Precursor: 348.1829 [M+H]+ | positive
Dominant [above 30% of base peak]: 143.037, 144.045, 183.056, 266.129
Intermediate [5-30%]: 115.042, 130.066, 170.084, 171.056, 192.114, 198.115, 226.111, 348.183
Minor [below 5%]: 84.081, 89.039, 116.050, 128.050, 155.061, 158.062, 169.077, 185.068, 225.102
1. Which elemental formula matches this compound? C20H21N5O
2. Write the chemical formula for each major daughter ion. 266.129 C16H16N3O+, 183.056 C11H7N2O+, 144.045 C9H6NO+
3. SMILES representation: N1(C(=O)c2cc3ccccc3n2CC#N)CCCC1Cn1cc(C)cn1
4. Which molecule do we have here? 2-(2-{2-[(4-methyl-1H-pyrazol-1-yl)methyl]pyrrolidine-1-carbonyl}-1H-indol-1-yl)acetonitrile
5. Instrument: Bruker timsTOF Pro 2
6. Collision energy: 20/40/60 eV combined
7. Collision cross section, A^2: 183.4
